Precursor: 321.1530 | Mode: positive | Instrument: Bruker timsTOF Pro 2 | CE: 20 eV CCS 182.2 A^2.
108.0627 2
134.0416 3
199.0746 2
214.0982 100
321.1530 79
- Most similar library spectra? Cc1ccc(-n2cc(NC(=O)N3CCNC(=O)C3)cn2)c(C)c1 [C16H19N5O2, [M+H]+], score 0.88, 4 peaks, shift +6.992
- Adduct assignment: [M+H]+
- Top-ranked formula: C16H18F2N4O
- In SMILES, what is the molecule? FC1(F)CCN(C(=O)Nc2cnn(-c3ccc(C)cc3C)c2)C1
- Can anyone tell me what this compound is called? N-[1-(2,4-dimethylphenyl)-1H-pyrazol-4-yl]-3,3-difluoropyrrolidine-1-carboxamide
